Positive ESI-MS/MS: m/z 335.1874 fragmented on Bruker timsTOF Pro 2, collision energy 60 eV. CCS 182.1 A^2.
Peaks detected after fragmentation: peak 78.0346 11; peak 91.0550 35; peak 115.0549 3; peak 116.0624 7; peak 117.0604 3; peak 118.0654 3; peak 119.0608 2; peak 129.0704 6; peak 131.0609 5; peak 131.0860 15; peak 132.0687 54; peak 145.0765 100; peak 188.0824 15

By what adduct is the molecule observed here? [M+H]+. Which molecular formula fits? C20H22N4O. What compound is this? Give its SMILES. n12ccccc1nc(CCNC(=O)N1CCCC1c1ccccc1)c2.
